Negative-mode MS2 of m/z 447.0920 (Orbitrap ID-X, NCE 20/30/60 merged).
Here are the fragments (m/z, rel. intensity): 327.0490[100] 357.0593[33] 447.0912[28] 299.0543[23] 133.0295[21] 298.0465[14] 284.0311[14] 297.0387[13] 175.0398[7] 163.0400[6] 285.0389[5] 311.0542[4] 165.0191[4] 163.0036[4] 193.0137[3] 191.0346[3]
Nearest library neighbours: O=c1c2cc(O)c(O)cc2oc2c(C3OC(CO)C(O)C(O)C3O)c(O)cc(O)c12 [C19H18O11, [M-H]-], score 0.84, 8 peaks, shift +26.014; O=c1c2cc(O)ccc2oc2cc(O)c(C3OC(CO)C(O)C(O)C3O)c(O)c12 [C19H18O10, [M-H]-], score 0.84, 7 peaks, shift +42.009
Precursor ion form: [M-H]-
Which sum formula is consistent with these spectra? C21H20O11
Formula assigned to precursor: C21H19O11-
From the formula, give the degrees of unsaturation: 12
So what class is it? Flavonoid glycosides
Biosynthetic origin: Shikimates and Phenylpropanoids > Flavonoids > Flavones
Deduced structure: O=c1cc(-c2ccc(O)c(O)c2)oc2c(C3OC(CO)C(O)C(O)C3O)c(O)cc(O)c12
Which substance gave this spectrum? Orientin
Natural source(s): Passiflora incarnata, Vitex polygama and 91 more
